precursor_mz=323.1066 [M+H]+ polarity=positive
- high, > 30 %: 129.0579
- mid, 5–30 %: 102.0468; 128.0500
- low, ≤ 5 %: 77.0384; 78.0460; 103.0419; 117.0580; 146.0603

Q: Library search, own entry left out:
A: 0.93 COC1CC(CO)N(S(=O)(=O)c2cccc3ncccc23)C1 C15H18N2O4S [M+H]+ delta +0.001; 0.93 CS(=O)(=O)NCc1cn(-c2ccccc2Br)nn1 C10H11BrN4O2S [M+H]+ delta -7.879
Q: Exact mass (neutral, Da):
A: 322.0987
Q: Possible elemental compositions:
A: C15H24ClFS2 (+0.4 ppm), C15H18N2O4S (+1.8 ppm), C10H16ClF5N4 (+3.0 ppm), C14H23ClO4S (-3.8 ppm); 68 CHNOPSFCl formulas within 10 ppm
Q: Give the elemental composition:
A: C15H18N2O4S
Q: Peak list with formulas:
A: 129.0579 C9H7N+, 128.0500 C9H6N+, 77.0384 C6H5+
Q: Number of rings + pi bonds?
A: 8
Q: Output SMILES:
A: C1OC(CO)CN(S(=O)(=O)c2cccc3ncccc23)C1C
Q: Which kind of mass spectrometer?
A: Bruker timsTOF Pro 2
Q: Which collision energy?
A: 60 eV
Q: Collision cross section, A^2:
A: 172.8
